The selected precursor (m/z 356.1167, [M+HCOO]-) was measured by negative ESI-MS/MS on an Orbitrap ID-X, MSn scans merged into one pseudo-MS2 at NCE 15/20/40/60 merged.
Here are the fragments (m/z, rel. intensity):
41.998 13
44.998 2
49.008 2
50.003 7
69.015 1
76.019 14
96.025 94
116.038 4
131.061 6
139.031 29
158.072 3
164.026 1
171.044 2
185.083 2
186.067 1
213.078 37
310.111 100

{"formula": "C16H14FN5O", "smiles": "Cn1cc(-c2ncccc2CNC(=O)c2cncc(F)c2)cn1"}
